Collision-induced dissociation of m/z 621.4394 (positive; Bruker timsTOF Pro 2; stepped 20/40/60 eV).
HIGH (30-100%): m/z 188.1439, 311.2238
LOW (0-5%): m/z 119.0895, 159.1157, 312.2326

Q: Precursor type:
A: [2M+H]+
Q: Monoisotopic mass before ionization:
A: 310.2157
Q: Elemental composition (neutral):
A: C19H26N4
Q: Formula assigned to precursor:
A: C38H53N8+
Q: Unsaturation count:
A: 9
Q: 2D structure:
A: CCc1ccc(C2CCN(Cc3nnc4n3CCCC4)C2)cc1
